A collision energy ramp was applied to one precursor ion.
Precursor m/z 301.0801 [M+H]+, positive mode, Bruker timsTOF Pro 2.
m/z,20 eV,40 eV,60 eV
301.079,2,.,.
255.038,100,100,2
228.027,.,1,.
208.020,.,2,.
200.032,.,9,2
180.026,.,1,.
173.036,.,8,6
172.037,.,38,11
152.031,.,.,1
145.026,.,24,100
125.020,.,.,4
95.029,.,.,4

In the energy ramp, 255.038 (C11H6F3N2O2+) starts as the base peak and 145.026 (C7H4F3+) ends as it.
Major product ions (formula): 255.038 C11H6F3N2O2+, 145.026 C7H4F3+. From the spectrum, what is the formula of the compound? C13H11F3N2O3. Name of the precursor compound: ethyl 4-hydroxy-1-[3-(trifluoromethyl)phenyl]-1H-pyrazole-3-carboxylate. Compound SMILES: CCOC(=O)c1nn(-c2cccc(C(F)(F)F)c2)cc1O.
